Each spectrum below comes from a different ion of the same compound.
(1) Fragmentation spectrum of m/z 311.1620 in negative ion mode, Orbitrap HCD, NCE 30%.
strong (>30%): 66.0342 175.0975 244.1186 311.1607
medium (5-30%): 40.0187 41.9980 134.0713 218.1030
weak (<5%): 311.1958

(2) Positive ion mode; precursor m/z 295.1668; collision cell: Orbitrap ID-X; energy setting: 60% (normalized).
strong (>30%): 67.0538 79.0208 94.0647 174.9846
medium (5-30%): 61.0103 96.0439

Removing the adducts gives 312.1693 from 311.1620 as [M-H]-, 312.1701 from 295.1668 as [M+H-H2O]+.
Best-fit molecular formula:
C16H20N6O
Major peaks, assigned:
from the [M-H]- precursor, 244.1186 C12H14N5O-; 175.0975 C9H11N4-; 66.0342 C4H4N-; 41.9980 CNO-; 40.0187 C2H2N-
Assigned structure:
Cc1nn(C)c(C)c1-c1cc(C(=O)NCCn2cccc2)[nH]n1
